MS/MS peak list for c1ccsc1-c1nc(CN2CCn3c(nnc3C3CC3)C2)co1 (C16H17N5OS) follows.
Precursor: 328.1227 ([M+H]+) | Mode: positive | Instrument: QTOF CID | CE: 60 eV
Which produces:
107.061 | 2%; 109.011 | 100%; 122.072 | 6%; 135.067 | 2%; 136.022 | 2%; 136.087 | 5%; 149.083 | 7%; 163.098 | 5%
